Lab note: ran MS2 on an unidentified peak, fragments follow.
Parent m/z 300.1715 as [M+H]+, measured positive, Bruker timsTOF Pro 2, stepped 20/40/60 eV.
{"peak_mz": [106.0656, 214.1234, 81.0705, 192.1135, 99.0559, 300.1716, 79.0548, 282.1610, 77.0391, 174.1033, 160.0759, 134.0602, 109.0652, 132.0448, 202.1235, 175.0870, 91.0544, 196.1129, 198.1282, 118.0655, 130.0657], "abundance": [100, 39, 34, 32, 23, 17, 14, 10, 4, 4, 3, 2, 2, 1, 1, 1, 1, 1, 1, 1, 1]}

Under [M+H]+, neutral M equals 300.1715 - 1.0073 = 299.1642 Da.
Candidates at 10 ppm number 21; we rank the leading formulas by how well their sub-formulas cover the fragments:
C17H21N3O2 +2.8 ppm, 100%
C10H18FN9O +8.0 ppm, 96%
C14H22FN3O3 -1.0 ppm, 77%
C14H25N3O2S -8.4 ppm, 77%
C12H22ClN7 +5.7 ppm, 71%
The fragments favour C17H21N3O2 (+2.8 ppm; RDBE 9).
Proposed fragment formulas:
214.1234 C14H16NO+, loss of C3H6N2O
192.1135 C10H14N3O+, loss of C7H8O
106.0656 C7H8N+, loss of C10H14N2O2
99.0559 C4H7N2O+, loss of C13H15NO
81.0705 C6H9+, loss of C11H13N3O2
Putative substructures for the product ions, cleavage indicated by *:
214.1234 *Cc1ccccc1NC(=O)C1CC=CCC1
192.1135 *Nc1ccccc1CN1CCNC1=O
106.0656 *Cc1ccccc1N*
99.0559 *CN1CCNC1=O
So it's O=C(Nc1ccccc1CN1CCNC1=O)C1CC=CCC1, which fits C17H21N3O2.
